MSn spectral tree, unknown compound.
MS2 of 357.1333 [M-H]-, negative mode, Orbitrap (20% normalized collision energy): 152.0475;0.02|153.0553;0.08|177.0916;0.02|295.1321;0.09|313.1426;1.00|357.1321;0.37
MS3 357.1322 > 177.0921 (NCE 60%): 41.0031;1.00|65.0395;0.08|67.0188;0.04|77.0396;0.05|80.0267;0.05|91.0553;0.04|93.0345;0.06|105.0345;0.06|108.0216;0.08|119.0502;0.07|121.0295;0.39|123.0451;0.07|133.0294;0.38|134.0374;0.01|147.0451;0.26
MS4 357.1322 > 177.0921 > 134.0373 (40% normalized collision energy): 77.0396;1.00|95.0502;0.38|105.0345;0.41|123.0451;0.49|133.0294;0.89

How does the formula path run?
C20H21O6- -(C9H8O4)-> C11H13O2- -(C3H7)-> C8H6O2-
{"formula": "C20H22O6", "class": "Benzene and substituted derivatives / Diphenylethers", "np_class": "Polyketides; Diphenyl ethers (DPEs); Fungal DPEs", "smiles": "CC(C)=CCc1ccc(Oc2c(O)cc(C)cc2CO)c(C(=O)O)c1O", "name": "2-Hydroxy-6-[2-hydroxy-6-(hydroxymethyl)-4-methyl-phenoxy]-3-(3-methylbut-2-enyl)benzoic acid"}
